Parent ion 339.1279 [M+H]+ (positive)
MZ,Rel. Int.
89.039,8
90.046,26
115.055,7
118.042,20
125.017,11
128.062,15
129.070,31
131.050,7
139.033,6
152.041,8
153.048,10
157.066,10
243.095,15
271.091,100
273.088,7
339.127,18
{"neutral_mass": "338.1201", "formula": "C18H18N4OS", "fragments": "271.091 C15H15N2OS+; 243.095 C14H15N2S+; 153.048 C7H9N2S+; 125.017 C5H5N2S+; 90.046 C7H6+", "groups": "amide, benzene ring, imidazole, thiazole", "smiles": "c1cc(Cn2ccnc2)ccc1C(=O)N(c1nc(C)cs1)C1CC1", "instrument": "Bruker timsTOF Pro 2", "collision_energy": "20/40/60 eV combined", "ccs": "188.8"}
